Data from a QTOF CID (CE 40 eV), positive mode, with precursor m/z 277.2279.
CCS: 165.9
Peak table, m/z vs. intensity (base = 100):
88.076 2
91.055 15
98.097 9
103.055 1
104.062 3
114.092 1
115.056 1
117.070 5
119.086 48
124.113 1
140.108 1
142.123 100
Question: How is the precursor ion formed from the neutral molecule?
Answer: [M+H]+
Question: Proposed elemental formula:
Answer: C17H28N2O
Question: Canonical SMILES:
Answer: c1(CNCC2CCN(CCO)CC2)ccc(CC)cc1
